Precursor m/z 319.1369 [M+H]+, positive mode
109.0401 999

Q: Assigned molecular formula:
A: C16H16F2N4O
Q: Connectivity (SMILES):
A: c1(-c2nc(-c3ccc(F)c(F)c3)no2)cc(C)n(C(C)(C)C)n1
Q: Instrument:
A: Bruker timsTOF Pro 2
Q: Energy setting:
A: 40 eV
Q: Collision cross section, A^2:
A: 177.1
